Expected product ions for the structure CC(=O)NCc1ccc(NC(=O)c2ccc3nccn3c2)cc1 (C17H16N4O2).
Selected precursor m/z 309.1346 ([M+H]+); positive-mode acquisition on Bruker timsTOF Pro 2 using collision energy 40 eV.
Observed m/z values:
strong (>30%): 145.0407 [C8H5N2O+]
medium (5-30%): 117.0454 [C7H5N2+] 118.0528 [C7H6N2+]
weak (<5%): 250.0989 [C15H12N3O+]
CCS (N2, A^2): 170.1
